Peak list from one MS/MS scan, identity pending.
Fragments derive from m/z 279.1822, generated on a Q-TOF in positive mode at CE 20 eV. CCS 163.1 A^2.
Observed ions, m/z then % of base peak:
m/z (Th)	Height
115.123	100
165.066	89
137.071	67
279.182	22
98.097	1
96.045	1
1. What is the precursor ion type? [M+H]+
2. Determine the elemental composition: C14H22N4O2
3. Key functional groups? amide; secondary amine; piperazine; pyrimidine
4. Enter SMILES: C1C(C)NC(C)CN1C(=O)Cc1c(C)nc(C)[nH]c1=O
